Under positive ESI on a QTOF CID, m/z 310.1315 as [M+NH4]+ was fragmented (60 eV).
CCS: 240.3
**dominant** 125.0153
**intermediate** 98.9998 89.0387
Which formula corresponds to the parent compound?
C15H17ClN2O2
Inferred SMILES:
c1cc(Cl)cc2c1N(C(=O)C1CCCC(=O)N1C)CC2
